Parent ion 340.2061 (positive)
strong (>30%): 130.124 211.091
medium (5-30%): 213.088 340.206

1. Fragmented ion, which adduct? [M+H]+
2. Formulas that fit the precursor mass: C10H29N9S2 (+0.3 ppm), C25H25N (+0.4 ppm), C15H23F2N7 (+1.5 ppm), C17H29N3O2S (+2.3 ppm), C15H34NO3PS (-2.6 ppm); 28 CHNOPSFCl formulas within 10 ppm
3. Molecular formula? C17H29N3O2S
4. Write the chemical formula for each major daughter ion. 211.091 C10H15N2OS+, 130.124 C7H16NO+
5. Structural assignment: CN(CC1CCCC1O)C(=O)NCCc1csc(C(C)(C)C)n1
6. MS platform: Bruker timsTOF Pro 2
7. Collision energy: 20 eV
8. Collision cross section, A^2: 183.2
